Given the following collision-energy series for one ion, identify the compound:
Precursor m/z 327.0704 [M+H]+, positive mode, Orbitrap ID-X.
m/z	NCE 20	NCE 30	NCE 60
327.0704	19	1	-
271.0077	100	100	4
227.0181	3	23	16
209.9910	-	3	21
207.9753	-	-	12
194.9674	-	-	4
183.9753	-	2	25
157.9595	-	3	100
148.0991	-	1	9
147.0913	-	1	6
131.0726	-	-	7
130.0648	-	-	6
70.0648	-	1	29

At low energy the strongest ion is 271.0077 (C10H12BrN2O2+), but at high energy 157.9595 (C5H5BrN+) outgrows it.
Fragment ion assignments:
271.0077 C10H12BrN2O2+; 227.0181 C9H12BrN2+; 209.9910 C9H9BrN+; 207.9753 C9H7BrN+; 183.9753 C7H7BrN+; 157.9595 C5H5BrN+; 70.0648 C4H8N+
Suggest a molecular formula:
C14H19BrN2O2
So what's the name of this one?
(R)-tert-butyl 2-(5-bromopyridin-3-yl)pyrrolidine-1-carboxylate
Structure, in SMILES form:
CC(C)(C)OC(=O)N1CCCC1c1cncc(Br)c1
